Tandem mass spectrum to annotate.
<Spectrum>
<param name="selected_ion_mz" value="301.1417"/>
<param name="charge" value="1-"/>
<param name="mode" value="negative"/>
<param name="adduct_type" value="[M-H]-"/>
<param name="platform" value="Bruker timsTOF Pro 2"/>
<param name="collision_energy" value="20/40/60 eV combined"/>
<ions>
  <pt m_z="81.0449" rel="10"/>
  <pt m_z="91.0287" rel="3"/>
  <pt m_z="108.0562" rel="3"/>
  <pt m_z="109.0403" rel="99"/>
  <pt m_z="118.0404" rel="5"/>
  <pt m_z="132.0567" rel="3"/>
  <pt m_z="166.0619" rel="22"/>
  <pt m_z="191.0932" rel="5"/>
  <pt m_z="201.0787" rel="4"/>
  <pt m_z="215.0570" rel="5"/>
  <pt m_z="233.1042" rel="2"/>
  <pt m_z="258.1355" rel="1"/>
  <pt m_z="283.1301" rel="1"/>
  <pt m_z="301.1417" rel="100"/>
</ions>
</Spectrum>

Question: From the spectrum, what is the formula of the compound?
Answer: C14H18N6O2
Question: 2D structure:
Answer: Cc1cc(C(=O)N2CCN(C)C(c3ncc[nH]3)C2)nc(O)n1
